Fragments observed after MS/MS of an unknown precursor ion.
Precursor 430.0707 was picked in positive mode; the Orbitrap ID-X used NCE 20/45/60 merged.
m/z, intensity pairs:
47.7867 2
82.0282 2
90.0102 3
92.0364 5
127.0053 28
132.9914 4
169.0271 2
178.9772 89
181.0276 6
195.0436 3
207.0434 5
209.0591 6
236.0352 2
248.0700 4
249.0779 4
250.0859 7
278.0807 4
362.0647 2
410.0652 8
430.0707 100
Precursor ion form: [M+H]+
Best-fit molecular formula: C17H15ClF3N5OS
Identify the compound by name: 1-{6-CHLORO-[1,2,4]TRIAZOLO[4,3-A]PYRIDIN-3-YL}-4-[5-(TRIFLUOROMETHYL)THIOPHENE-2-CARBONYL]-1,4-DIAZEPANE
SMILES: O=C(c1ccc(C(F)(F)F)s1)N1CCCN(c2nnc3ccc(Cl)cn23)CC1
